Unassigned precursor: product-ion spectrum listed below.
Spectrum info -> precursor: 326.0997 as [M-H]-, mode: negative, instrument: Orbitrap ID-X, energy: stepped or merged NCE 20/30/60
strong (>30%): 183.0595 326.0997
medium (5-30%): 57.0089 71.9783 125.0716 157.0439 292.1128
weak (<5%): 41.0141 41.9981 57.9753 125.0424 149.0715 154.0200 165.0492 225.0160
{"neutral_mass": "327.1075", "precursor_ion": "C14H20N3O2S2-", "fragments": "183.0595 C8H11N2OS-, 157.0439 C6H9N2OS-, 57.0089 CHN2O-", "formula": "C14H21N3O2S2", "rdbe": "6", "groups": "amide, thiophene", "smiles": "CCc1c(C(=O)NNC(=S)NCC2CCCO2)csc1C"}
